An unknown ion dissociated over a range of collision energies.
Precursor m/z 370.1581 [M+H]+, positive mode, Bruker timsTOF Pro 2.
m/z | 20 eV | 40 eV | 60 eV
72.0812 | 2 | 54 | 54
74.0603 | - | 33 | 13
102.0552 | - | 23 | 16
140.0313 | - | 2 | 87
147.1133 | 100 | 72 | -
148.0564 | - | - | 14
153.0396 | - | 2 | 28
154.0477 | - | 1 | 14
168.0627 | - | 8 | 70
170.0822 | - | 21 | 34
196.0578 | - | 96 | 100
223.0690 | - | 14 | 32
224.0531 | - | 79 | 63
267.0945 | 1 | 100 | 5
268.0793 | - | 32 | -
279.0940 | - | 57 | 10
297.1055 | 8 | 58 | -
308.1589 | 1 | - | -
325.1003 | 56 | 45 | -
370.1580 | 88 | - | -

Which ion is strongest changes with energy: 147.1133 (C6H15N2O2+) at the low end, 196.0578 (C10H8F2NO+) at the high end.
Q: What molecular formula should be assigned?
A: C17H21F2N3O4
Q: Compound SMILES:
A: CN(C)CCN(CC(=O)O)C(=O)C1CCN(c2ccc(F)c(F)c2)C1=O
